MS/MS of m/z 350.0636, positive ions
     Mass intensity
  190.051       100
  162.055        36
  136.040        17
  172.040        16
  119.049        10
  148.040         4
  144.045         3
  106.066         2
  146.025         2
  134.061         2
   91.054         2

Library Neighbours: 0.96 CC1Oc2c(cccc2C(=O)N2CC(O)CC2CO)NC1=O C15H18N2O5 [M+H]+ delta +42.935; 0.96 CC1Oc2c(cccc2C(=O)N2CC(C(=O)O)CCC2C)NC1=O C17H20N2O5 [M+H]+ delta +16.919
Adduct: [M+H]+
Neutral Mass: 349.0555
Formula: C15H15N3O3S2
Fragments: 190.051 C10H8NO3+, 172.040 C10H6NO2+, 162.055 C9H8NO2+, 148.040 C8H6NO2+, 136.040 C7H6NO2+, 119.049 C8H7O+
Groups: amide, lactam, thioether, benzene ring, thiazole
Smiles: CSc1sc(NC(=O)c2cccc3c2OC(C)C(=O)N3)nc1C
Instrument: Bruker timsTOF Pro 2
Collision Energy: 40 eV
Ccs: 179.7
